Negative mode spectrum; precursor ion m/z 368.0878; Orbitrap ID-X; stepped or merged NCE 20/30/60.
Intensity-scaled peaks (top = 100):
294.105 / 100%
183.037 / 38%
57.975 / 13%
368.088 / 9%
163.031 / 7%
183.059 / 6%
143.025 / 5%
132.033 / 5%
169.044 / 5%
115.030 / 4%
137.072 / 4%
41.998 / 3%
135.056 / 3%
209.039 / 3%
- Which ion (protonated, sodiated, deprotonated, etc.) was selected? [M-H]-
- Molecular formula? C16H17F2N3O3S
- Likely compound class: Benzene and substituted derivatives / Anilides
- Candidate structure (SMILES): FC(F)Oc1ccc(NC(=O)CSc2nc(CCC)cc(=O)[nH]2)cc1
- What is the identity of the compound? MMP-9-IN-1
